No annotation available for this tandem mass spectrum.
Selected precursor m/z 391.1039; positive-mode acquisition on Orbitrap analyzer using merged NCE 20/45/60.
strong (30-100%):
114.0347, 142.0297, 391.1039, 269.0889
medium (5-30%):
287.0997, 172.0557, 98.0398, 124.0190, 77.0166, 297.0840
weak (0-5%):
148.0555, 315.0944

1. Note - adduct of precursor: [M+H]+
2. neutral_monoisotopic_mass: 390.0962
3. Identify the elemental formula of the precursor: C18H17F2N4O2S+
4. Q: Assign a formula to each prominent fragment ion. 287.0997 C16H13F2N2O+; 269.0889 C16H11F2N2+; 172.0557 C11H7FN+
5. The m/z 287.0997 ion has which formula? C16H13F2N2O+
6. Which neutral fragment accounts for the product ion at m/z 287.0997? C2H4N2OS
7. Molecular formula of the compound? C18H16F2N4O2S
8. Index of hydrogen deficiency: 12
9. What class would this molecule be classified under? Anilides
10. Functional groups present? amide, thioether, benzene ring, pyridine, aryl fluoride
11. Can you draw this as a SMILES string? NC1=NC2(c3cc(NC(=O)c4ccc(F)cn4)ccc3F)COCC2CS1
